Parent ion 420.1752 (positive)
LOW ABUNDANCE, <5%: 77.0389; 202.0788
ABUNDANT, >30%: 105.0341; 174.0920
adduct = [M+H]+
candidate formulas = C24H25N3O2S (+2.8 ppm), C22H27FNO4P (+4.2 ppm), C15H31ClFN3O5S (+5.3 ppm), C20H34ClNO2S2 (-9.6 ppm); 144 CHNOPSFCl formulas within 10 ppm
formula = C24H25N3O2S
fragments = 174.0920 C11H12NO+, 105.0341 C7H5O+, 77.0389 C6H5+
diagnostic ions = 105.0341 = benzoyl; 77.0389 = phenyl
groups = amide, benzene ring, pyrrolidine, thiazole
name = 1-benzoyl-N-{2-[4-(2-methyl-1,3-thiazol-4-yl)phenyl]ethyl}pyrrolidine-2-carboxamide
smiles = Cc1nc(-c2ccc(CCNC(=O)C3CCCN3C(=O)c3ccccc3)cc2)cs1
instrument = Bruker timsTOF Pro 2
collision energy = 40 eV
ccs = 191.4
